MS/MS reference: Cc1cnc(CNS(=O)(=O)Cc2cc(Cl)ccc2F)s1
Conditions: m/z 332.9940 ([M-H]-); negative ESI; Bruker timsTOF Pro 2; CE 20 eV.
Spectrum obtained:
[265.0215, 100]; [98.0071, 11] "C4H4NS-"; [332.9950, 9] "C12H11ClFN2O2S2-"; [143.0063, 8] "C7H5ClF-"; [200.9649, 3] "C7H4ClNO2S-"; [206.9685, 2] "C7H5ClFO2S-"
Ion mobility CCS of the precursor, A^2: 171.5
